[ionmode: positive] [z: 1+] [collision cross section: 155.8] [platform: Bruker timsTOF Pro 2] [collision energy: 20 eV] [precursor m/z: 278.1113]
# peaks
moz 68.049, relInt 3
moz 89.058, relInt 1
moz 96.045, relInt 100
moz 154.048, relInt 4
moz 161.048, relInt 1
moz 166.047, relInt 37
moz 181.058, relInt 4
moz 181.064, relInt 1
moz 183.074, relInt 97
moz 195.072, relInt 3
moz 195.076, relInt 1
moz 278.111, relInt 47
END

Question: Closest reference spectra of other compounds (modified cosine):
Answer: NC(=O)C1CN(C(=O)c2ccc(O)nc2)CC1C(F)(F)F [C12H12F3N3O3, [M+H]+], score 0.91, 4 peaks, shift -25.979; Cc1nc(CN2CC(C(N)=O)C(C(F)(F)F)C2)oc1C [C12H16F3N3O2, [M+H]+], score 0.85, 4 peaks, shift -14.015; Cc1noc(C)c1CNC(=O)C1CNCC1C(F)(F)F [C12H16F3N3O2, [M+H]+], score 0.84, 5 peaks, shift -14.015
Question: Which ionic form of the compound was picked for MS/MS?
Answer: [M+H]+
Question: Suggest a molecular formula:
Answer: C11H14F3N3O2
Question: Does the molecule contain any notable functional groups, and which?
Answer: amide, tertiary amine, pyrrolidine, trifluoromethyl
Question: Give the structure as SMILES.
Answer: Cc1oncc1CN1CC(C(N)=O)C(C(F)(F)F)C1
